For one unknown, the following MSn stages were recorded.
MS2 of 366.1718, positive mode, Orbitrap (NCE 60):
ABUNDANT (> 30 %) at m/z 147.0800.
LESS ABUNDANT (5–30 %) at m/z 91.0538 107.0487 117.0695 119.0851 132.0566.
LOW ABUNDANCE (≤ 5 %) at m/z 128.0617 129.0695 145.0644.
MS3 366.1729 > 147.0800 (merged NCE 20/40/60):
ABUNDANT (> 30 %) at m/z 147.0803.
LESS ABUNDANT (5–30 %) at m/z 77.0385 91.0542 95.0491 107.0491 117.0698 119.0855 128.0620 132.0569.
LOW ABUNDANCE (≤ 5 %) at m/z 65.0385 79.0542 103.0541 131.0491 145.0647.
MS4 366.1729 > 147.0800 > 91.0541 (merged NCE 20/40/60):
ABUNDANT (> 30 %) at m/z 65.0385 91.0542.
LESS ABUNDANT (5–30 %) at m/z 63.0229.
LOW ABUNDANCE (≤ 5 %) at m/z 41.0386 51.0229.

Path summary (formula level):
C19H28NO4S+ -(C9H17NO3S)-> C10H11O+ -(C3H4O)-> C7H7+
Note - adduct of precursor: [M+H]+
Determine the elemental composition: C19H27NO4S
Substance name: 6-[2-(2,3-dihydro-1-benzofuran-5-yl)ethanesulfonyl]-2-ethoxy-6-azaspiro[3.4]octane
Proposed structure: c1cc2c(cc1CCS(=O)(=O)N1CCC3(CC(OCC)C3)C1)CCO2
